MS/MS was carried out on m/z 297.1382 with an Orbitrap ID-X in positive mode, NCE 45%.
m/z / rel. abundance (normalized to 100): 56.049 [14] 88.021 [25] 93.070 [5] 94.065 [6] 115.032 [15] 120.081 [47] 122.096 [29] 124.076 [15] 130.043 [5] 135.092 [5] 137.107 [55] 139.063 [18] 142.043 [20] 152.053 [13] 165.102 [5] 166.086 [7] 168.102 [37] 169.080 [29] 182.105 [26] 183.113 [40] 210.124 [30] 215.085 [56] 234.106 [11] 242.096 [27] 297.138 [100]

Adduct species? [M+H]+
What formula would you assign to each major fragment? 242.096 C10H16N3O2S+; 183.113 C9H15N2O2+; 182.105 C9H14N2O2+; 169.080 C8H13N2S+; 168.102 C9H14NO2+; 137.107 C8H13N2+; 122.096 C8H12N+; 120.081 C8H10N+
Give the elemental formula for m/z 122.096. C8H12N+
If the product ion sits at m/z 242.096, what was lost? C3H5N
Q: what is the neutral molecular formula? C13H20N4O2S
Calc. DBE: 6
Connectivity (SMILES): CCc1nsc(N2CCC3(CC2)CC(O)CNC3=O)n1
